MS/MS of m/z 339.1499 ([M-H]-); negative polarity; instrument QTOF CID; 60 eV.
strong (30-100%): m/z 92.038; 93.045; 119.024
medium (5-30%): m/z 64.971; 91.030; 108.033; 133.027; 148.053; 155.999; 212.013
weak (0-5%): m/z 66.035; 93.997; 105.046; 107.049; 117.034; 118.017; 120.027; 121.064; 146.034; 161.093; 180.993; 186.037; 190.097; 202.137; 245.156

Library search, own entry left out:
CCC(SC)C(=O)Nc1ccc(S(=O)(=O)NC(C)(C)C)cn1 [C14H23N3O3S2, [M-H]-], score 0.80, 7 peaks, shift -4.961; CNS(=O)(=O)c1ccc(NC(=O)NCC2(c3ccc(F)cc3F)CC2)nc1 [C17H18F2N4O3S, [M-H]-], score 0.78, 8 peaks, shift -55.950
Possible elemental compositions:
C15H24N4O3S (+0.8 ppm), C14H26ClFN2O4 (+1.9 ppm), C12H22F2N4O5 (+4.0 ppm), C17H25ClN2O3 (+5.3 ppm), C22H25ClO (-6.5 ppm); 46 CHNOPSFCl formulas within 10 ppm
Write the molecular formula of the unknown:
C15H24N4O3S
Product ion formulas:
212.013 C7H6N3O3S-, 155.999 C5H4N2O2S-, 119.024 C6H3N2O-, 118.017 C6H2N2O-, 93.045 C5H5N2-, 92.038 C5H4N2-, 91.030 C5H3N2-, 64.971 HO2S-
Q: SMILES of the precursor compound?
CNS(=O)(=O)c1ccc(NC(=O)N2CC(C)(C)C2C(C)C)nc1
